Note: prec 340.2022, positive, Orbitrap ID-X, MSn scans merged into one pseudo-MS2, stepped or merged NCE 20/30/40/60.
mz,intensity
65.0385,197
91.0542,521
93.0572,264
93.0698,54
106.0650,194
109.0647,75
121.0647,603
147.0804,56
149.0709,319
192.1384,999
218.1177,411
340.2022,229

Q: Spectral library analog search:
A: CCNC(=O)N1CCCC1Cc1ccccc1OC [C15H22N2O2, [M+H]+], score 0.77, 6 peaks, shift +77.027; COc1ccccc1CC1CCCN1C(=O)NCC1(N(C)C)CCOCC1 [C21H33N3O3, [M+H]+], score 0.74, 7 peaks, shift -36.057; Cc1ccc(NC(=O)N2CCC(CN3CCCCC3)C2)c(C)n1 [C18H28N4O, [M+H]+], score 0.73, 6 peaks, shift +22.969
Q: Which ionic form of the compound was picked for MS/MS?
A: [M+H]+
Q: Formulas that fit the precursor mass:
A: C20H25N3O2 (+0.7 ppm), C15H26ClN7 (+3.2 ppm), C10H26FN9OS (-4.7 ppm); 15 CHNOPSFCl formulas within 5 ppm
Q: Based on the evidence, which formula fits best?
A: C20H25N3O2
Q: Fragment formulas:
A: 192.1384 C12H18NO+; 121.0647 C8H9O+; 91.0542 C7H7+
Q: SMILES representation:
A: COc1ccccc1CC1CCCN1C(=O)NCCc1cccnc1
Q: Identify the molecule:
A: 2-[(2-methoxyphenyl)methyl]-N-[2-(pyridin-3-yl)ethyl]pyrrolidine-1-carboxamide
